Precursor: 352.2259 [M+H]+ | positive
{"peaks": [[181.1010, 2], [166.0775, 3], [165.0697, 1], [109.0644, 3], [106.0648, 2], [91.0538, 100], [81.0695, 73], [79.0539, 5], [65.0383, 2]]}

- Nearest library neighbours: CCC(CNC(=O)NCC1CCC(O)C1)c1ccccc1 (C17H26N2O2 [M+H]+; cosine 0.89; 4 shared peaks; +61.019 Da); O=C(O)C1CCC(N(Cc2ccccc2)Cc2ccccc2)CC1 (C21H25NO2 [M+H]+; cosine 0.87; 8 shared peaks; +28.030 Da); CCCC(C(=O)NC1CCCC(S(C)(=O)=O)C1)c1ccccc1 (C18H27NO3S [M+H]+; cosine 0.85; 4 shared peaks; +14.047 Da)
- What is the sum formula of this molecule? C23H29NO2
- Top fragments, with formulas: 109.0644 C7H9O+; 91.0538 C7H7+; 81.0695 C6H9+; 79.0539 C6H7+
- Candidate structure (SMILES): CCOC(=O)C1CCC(N(Cc2ccccc2)Cc2ccccc2)CC1
- Chemical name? ethyl 4-(dibenzylamino)cyclohexanecarboxylate
- MS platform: Orbitrap ID-X
- Which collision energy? 60% (normalized)
